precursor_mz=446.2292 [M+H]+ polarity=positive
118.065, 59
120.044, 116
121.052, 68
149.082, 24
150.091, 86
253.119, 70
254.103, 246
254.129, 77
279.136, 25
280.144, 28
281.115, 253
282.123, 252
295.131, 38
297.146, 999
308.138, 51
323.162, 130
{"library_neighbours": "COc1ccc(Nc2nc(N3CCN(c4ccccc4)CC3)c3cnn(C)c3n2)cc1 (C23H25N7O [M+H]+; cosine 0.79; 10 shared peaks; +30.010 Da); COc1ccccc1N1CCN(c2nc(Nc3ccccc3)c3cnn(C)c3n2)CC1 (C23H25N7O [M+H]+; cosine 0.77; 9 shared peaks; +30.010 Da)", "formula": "C24H27N7O2", "fragments": "323.162 C17H19N6O+, 297.146 C15H17N6O+, 281.115 C14H13N6O+, 254.103 C13H12N5O+, 120.044 C7H6NO+", "groups": "methoxy, aniline nitrogen, benzene ring, piperazine, pyrazole, pyrimidine", "smiles": "COc1cccc(Nc2nc(N3CCN(c4ccccc4OC)CC3)nc3c2cnn3C)c1", "instrument": "Orbitrap ID-X", "collision_energy": "NCE 60%"}
